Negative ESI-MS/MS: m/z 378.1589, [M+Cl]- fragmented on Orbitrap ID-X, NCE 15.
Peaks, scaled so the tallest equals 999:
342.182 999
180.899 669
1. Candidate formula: C19H25N3O3
2. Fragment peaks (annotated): 342.182 C19H24N3O3-
3. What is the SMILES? COC(=O)C1=C(C)NC2=C(C(=O)CC(C)(C)C2)C1c1cnn(C)c1C
